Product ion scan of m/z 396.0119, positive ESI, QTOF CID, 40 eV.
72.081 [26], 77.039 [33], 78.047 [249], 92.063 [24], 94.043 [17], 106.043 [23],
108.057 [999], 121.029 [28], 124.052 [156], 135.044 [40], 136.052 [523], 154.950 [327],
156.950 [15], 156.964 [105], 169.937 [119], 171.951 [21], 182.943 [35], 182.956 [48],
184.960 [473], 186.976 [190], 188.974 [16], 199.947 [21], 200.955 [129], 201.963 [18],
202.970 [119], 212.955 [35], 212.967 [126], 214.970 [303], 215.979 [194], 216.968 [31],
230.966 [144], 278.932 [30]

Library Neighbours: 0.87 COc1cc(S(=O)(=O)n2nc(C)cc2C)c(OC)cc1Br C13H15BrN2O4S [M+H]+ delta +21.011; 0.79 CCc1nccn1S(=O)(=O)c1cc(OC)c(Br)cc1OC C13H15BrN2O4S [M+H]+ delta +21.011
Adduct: [M+H]+
Formula: C13H18BrNO6S
Smiles: COc1cc(S(=O)(=O)N(CC(=O)O)C(C)C)c(OC)cc1Br
